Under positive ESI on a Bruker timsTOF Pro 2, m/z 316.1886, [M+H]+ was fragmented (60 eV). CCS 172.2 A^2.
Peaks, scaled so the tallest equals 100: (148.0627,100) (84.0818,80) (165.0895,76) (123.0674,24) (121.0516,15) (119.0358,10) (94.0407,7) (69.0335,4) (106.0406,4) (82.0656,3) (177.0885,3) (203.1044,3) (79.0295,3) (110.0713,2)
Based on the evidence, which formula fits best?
C15H21N7O
Candidate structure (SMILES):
Cn1ncc2c(N)nc(NC3CCN(C(=O)C4CC4)CC3)nc21
Record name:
N6-(1-cyclopropanecarbonylpiperidin-4-yl)-1-methyl-1H-pyrazolo[3,4-d]pyrimidine-4,6-diamine
